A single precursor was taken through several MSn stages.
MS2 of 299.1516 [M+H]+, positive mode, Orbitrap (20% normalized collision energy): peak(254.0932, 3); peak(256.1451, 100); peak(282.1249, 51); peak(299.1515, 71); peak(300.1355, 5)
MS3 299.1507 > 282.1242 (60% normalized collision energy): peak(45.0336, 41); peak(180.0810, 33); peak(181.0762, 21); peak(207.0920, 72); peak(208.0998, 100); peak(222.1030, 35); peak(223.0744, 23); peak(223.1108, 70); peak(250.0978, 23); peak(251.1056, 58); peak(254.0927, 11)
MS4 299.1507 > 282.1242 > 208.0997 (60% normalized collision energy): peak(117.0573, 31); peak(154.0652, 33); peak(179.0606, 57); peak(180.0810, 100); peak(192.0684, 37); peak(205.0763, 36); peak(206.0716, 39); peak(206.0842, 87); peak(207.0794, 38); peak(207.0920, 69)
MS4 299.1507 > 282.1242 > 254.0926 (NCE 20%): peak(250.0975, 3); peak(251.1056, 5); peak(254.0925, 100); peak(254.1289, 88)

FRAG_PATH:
C16H19N4O2+ -(H3N)-> C16H16N3O2+ -(C2H4NO2)-> C14H12N2+
C16H19N4O2+ -(H3N)-> C16H16N3O2+ -(C2H4)-> C14H12N3O2+
FORMULA	C16H18N4O2
SMILES	COCc1cncc(-c2cnc3c(c2)CCCN3C(N)=O)c1
NAME	6-)5-(methoxymethyl)pyridin-3-yl(-3,4-dihydro-2H-1,8-naphthyridine-1-carboxamide
